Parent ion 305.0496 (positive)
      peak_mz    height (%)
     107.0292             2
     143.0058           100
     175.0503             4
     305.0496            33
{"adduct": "[M+H]+", "neutral_mass": "304.0415", "formula": "C15H10ClFN2O2", "fragments": "175.0503 C9H7N2O2+, 143.0058 C7H5ClF+", "rdbe": "11", "smiles": "O=c1ccc(-c2ccco2)nn1Cc1c(F)cccc1Cl", "instrument": "Orbitrap ID-X", "collision_energy": "merged NCE 20/30/60"}
